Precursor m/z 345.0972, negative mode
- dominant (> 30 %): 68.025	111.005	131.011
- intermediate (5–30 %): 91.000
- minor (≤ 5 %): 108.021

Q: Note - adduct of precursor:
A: [M-H]-
Q: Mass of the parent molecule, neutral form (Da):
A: 346.1041
Q: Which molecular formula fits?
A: C17H13F3N4O
Q: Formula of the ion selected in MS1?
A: C17H12F3N4O-
Q: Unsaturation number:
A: 12
Q: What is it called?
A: 3,4,5-trifluoro-N-[1-phenyl-2-(1H-1,2,4-triazol-1-yl)ethyl]benzamide
Q: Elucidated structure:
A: O=C(NC(Cn1cncn1)c1ccccc1)c1cc(F)c(F)c(F)c1
Q: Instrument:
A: Bruker timsTOF Pro 2
Q: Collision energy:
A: 60 eV
Q: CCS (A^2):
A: 185.1
